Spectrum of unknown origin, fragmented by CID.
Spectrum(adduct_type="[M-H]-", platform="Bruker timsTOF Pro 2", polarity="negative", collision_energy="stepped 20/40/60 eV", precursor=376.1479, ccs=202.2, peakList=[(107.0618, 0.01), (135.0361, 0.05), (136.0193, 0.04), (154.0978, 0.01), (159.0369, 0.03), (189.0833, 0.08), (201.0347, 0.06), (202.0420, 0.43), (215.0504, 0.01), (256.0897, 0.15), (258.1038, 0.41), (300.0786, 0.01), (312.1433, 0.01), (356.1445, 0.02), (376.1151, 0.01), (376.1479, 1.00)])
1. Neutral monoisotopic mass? 377.1551
2. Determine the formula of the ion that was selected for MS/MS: C19H20F2N3O3-
3. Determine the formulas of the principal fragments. 256.0897 C14H11FN3O-, 202.0420 C10H5FN3O-, 159.0369 C9H4FN2-
4. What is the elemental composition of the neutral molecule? C19H21F2N3O3
5. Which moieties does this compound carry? carboxylic acid, amide, benzene ring, pyrrolidine, pyrazole, aryl fluoride
6. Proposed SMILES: CC(C)(C)n1cc(C(=O)N2CCC(C(=O)O)C2)c(-c2ccc(F)cc2F)n1
7. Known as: 1-[1-tert-butyl-3-(2,4-difluorophenyl)-1H-pyrazole-4-carbonyl]pyrrolidine-3-carboxylic acid
